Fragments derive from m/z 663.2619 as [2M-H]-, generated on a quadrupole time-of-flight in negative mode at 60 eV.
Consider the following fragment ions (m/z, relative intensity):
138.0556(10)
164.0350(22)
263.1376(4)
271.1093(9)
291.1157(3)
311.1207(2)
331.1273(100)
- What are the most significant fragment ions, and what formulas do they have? 331.1273 C15H18F3N2O3-; 271.1093 C15H15N2O3-; 263.1376 C12H18F3N2O-; 164.0350 C8H6NO3-; 138.0556 C7H8NO2-
- MolecularFormula: C15H19F3N2O3
- What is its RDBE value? 6
- What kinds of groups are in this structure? amide, phenol, pyridine, trifluoromethyl
- Proposed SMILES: Cc1cc(O)cc(=O)n1CC(=O)NC(C1CCCC1)C(F)(F)F
